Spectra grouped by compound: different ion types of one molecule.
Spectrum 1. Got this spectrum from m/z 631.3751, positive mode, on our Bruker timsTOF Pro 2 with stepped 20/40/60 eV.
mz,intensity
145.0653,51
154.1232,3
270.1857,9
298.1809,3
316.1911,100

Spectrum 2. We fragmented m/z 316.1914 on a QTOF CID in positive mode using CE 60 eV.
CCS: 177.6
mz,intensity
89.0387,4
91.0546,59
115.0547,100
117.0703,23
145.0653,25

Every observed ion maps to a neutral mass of 315.1839 from 631.3751 as [2M+H]+; 315.1841 from 316.1914 as [M+H]+.
Formula	C19H25NO3
Fragments	from the [2M+H]+ precursor, 316.1911 C19H26NO3+; 298.1809 C19H24NO2+; 270.1857 C18H24NO+; 154.1232 C9H16NO+; 145.0653 C10H9O+
Smiles	CC(C)(C(=O)O)C1CCCN(C(=O)c2cccc(C3CC3)c2)C1
Name	2-[1-(3-cyclopropylbenzoyl)piperidin-3-yl]-2-methylpropanoic acid
